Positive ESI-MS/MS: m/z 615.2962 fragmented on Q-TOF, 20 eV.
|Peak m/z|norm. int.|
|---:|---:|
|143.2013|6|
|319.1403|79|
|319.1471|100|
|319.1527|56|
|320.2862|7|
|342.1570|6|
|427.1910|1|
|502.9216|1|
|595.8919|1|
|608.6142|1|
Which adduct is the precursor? [2M+Na]+
Determine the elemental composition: C18H20N2O2
